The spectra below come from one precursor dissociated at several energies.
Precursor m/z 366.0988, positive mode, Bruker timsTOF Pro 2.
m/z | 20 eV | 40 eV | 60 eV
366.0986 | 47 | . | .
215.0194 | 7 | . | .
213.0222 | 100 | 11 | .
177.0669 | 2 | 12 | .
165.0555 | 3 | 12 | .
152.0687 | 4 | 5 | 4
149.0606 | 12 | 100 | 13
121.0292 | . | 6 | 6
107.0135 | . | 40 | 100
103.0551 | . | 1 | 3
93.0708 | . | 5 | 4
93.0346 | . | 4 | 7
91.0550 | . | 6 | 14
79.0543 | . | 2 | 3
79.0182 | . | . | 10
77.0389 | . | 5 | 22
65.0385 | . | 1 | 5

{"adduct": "[M+H]+", "formula": "C15H18F3NO4S", "smiles": "O=S(=O)(c1ccc2c(c1)OCCCO2)N1CCCC(C(F)(F)F)C1", "name": "1-(3,4-dihydro-2H-1,5-benzodioxepine-7-sulfonyl)-3-(trifluoromethyl)piperidine"}
